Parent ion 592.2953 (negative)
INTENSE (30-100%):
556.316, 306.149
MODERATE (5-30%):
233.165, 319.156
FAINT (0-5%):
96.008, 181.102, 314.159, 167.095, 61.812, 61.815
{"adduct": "[M+Cl]-", "neutral_mass": "557.3254", "candidate_formulas": "C34H43N3O4 (+1.0 ppm), C23H51N5O6S2 (-3.9 ppm), C34H43F4NO (-3.9 ppm); 92 CHNOPSFCl formulas within 5 ppm", "formula": "C34H43N3O4", "fragments": "556.316 C34H42N3O4-; 181.102 C14H13-; 96.008 C4H2NO2-", "smiles": "N(C(=O)C(NC(=O)C(CCCc1ccc(-c2ccccc2)c(C)c1)CC(=O)NO)C(C)(C)C)C(C)c1ccccc1", "instrument": "Orbitrap ID-X", "collision_energy": "NCE 15/20/60 merged"}
